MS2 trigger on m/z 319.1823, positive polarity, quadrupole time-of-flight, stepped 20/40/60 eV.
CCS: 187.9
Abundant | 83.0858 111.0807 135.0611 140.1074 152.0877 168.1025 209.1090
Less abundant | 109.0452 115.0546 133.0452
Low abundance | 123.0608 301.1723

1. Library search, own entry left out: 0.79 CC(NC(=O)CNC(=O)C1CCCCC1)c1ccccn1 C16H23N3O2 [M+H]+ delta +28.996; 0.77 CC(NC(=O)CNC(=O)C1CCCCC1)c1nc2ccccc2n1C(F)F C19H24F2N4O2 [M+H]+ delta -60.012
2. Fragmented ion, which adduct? [M+H]+
3. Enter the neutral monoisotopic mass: 318.1744
4. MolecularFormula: C18H23FN2O2
5. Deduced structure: O=C(CC1CCCC1)NCC(=O)NC1CC1c1ccc(F)cc1
